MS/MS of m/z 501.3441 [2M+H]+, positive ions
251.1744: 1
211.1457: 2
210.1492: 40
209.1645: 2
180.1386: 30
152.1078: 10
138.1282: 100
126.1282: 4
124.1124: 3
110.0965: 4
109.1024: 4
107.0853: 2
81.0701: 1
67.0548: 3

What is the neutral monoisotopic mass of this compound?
250.1681
What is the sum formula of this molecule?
C14H22N2O2
Formula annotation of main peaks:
180.1386 C11H18NO+; 152.1078 C9H14NO+; 138.1282 C9H16N+
Key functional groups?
amide; piperidine
Suggested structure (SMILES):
CC(=O)N1CC(C(=O)N2CCC3(CCC3)CC2)C1
Instrument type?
Bruker timsTOF Pro 2
CE:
60 eV
CCS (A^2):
244.9
